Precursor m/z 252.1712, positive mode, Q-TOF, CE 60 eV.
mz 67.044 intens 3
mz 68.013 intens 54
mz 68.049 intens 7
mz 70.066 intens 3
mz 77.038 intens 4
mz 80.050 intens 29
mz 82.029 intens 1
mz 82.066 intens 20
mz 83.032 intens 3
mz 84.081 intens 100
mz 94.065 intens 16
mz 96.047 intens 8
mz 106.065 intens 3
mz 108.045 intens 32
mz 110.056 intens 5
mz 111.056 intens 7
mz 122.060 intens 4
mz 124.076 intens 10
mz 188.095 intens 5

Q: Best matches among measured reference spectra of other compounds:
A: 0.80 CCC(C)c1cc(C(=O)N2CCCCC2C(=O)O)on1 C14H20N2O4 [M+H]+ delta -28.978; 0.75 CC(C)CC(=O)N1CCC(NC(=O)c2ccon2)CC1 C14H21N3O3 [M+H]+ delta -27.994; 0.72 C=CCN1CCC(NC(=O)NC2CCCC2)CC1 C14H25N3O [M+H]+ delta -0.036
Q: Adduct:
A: [M+H]+
Q: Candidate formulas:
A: C13H21N3O2 (+2.2 ppm), C10H22FN3O3 (-2.4 ppm), C11H26NO3P (-4.4 ppm), C12H26ClNO2 (-5.1 ppm), C8H22ClN7 (+5.6 ppm)
Q: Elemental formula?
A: C13H21N3O2
Q: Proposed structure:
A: CCC(C)c1cc(C(=O)N2CCC(CN)C2)on1
